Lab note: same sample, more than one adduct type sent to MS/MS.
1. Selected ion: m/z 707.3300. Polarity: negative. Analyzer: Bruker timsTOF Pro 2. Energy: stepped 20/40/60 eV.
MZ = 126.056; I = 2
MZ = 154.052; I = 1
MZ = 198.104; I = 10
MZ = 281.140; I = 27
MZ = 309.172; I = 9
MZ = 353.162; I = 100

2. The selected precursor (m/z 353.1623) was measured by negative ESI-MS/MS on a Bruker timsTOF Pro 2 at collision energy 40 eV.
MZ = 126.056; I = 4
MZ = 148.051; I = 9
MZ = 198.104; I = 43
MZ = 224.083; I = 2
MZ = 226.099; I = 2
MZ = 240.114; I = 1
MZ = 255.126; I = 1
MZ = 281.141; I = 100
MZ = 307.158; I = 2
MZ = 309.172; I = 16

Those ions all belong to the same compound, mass 354.1686 from 707.3300 as [2M-H]-; 354.1696 from 353.1623 as [M-H]-.
Assigned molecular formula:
C19H22N4O3
Annotated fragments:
from the [2M-H]- precursor, 353.162 C19H21N4O3-; 309.172 C18H21N4O-; 281.140 C16H17N4O-; 198.104 C12H12N3-
Annotation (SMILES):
O=C(CN1CCCC1C(=O)O)Nc1cc(C2CC2)nn1-c1ccccc1
